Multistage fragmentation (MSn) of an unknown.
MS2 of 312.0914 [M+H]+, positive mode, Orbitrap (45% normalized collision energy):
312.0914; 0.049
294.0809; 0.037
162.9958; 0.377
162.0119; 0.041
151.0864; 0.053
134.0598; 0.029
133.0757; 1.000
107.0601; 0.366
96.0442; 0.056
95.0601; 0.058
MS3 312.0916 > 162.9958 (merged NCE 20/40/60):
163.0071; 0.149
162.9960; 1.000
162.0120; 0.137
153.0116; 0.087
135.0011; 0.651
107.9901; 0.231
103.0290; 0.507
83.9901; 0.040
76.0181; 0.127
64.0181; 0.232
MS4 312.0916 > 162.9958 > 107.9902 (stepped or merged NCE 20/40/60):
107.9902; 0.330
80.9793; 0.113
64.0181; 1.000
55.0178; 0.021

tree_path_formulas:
C15H14N5OS+ -(C8H11N3)-> C7H3N2OS+ -(C2HNO)-> C5H2NS+
{"formula": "C15H13N5OS", "smiles": "O=C(NC1CN(c2ccccn2)C1)c1ccc2nsnc2c1"}
